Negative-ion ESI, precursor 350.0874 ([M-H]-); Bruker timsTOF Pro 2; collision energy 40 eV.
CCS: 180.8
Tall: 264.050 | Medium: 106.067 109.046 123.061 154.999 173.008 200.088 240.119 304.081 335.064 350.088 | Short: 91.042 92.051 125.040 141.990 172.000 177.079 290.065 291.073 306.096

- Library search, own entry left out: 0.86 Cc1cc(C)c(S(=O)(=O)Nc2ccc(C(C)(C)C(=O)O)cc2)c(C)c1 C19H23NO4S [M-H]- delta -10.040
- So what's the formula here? C17H18FNO4S
- Peak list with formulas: 304.081 C16H15FNO2S-, 264.050 C13H11FNO2S-, 173.008 C7H6FO2S-
- Detected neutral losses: CH2O2 (formic acid (or H2O + CO)) to 304.081
- Which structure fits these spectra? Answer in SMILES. Cc1c(F)cccc1S(=O)(=O)Nc1ccc(C(C)(C)C(=O)O)cc1
- Molecule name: 2-[4-(3-fluoro-2-methylbenzenesulfonamido)phenyl]-2-methylpropanoic acid
